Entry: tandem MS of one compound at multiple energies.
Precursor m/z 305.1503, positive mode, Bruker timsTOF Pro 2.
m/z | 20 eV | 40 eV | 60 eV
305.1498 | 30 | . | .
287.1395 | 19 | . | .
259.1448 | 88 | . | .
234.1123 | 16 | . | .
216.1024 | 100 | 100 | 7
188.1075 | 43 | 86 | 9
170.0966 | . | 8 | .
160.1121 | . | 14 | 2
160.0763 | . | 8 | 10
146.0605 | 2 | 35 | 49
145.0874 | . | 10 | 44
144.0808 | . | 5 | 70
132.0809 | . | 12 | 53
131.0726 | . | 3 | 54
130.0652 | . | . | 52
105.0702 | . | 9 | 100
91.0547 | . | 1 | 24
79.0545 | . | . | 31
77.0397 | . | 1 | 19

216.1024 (C13H14NO2+) is most intense at low collision energy but is overtaken by 105.0702 (C8H9+) at high collision energy.
Precursor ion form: [M+H]+. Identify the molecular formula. C16H20N2O4. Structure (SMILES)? Cc1ccc(N2CCC(C(=O)N(C)CC(=O)O)C2=O)cc1C.
